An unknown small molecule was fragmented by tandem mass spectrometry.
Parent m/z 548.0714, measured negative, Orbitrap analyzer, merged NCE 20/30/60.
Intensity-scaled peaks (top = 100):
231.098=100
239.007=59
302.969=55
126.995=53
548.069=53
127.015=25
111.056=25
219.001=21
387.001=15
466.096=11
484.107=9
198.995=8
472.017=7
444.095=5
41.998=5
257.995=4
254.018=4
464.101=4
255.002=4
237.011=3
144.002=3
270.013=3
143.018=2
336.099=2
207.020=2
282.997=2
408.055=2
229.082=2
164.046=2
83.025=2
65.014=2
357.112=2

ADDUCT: [M-H]-
NEUTRAL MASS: 549.0784
PRECURSOR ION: C21H21ClF2N3O8S-
FRAGMENTS: 126.995 C6H4ClO-; 111.056 C5H7N2O-; 41.998 CNO-
DIAGNOSTIC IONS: 41.998 = cyanate
FORMULA: C21H22ClF2N3O8S
RDBE: 11
GROUPS: amide; methoxy; sulfonamide; carbamate; benzene ring; piperazine; aryl fluoride
SMILES: COCCOC(=O)N1CCN(S(=O)(=O)c2cc(F)c(Oc3ccc(Cl)cc3)c(F)c2)C(C(=O)NO)C1
